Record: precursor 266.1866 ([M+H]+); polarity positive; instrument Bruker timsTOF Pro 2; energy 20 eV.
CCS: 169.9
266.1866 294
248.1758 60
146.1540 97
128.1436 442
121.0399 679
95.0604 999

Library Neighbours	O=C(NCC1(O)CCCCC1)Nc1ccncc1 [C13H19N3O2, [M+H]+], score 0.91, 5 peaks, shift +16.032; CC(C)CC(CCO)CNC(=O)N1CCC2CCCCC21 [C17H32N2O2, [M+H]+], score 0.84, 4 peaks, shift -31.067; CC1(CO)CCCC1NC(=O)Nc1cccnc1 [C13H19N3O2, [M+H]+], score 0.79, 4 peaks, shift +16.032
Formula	C14H23N3O2
Smiles	CCCC(O)(CCC)CNC(=O)Nc1ccncc1
